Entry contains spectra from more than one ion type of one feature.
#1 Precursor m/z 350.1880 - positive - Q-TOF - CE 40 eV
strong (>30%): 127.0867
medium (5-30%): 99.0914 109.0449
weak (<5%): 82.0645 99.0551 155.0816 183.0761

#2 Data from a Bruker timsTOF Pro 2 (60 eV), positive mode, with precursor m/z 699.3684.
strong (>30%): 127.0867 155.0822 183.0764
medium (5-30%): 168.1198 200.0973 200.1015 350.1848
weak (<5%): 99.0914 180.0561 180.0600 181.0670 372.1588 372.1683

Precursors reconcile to 349.1807 from 350.1880 as [M+H]+, 349.1806 from 699.3684 as [2M+H]+.
{"formula": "C18H24FN3O3", "fragments": "from the [2M+H]+ precursor, 200.1015 C8H14N3O3+, 183.0764 C8H11N2O3+, 127.0867 C6H11N2O+, 99.0914 C5H11N2+", "smiles": "CCN1CCN(CC(=O)NCC(C)(C)c2ccccc2F)C(=O)C1=O"}
